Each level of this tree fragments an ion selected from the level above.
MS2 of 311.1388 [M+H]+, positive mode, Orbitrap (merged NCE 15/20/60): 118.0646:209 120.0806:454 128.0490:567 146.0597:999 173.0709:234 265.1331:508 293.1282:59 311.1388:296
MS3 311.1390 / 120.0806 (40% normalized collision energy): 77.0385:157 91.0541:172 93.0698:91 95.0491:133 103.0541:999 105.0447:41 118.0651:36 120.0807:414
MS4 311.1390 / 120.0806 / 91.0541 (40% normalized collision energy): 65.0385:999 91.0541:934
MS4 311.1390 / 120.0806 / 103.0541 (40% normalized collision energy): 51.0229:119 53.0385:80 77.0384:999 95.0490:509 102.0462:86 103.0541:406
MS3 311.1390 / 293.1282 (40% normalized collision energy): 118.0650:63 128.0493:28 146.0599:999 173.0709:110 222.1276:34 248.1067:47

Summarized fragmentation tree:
C18H19N2O3+, minus C10H9NO3 gives C8H10N+, minus CH3N gives C7H7+
C18H19N2O3+, minus C10H9NO3 gives C8H10N+, minus H3N gives C8H7+
C18H19N2O3+, minus H2O gives C18H17N2O2+
Determine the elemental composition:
C18H18N2O3
What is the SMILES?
O=C(O)C(Cc1ccccc1)NC(=O)N1CCc2ccccc21
